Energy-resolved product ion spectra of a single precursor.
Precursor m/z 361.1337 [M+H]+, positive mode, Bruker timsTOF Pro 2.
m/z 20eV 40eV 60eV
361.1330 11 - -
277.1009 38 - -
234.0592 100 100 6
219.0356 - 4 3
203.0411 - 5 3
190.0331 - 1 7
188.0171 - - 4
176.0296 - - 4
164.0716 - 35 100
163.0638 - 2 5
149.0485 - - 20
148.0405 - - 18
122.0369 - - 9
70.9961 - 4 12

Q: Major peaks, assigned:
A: 277.1009 C14H17N2O2S+; 234.0592 C12H12NO2S+
Q: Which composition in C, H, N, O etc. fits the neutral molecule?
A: C17H20N4O3S
Q: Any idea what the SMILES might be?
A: s1cc(CN(C)Cc2noc(C)n2)nc1-c1ccc(OC)c(OC)c1
